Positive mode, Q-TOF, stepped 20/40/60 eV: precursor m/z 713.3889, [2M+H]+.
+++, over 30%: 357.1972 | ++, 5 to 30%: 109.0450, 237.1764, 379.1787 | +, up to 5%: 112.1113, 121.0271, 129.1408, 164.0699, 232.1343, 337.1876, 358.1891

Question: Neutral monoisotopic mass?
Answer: 356.1900
Question: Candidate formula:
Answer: C21H25FN2O2
Question: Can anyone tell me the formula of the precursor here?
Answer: C42H51F2N4O4+
Question: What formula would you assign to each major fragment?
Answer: 357.1972 C21H26FN2O2+; 112.1113 C7H14N+; 109.0450 C7H6F+
Question: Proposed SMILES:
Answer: CC(N)C1CCCN(C(=O)c2ccccc2OCc2ccc(F)cc2)C1
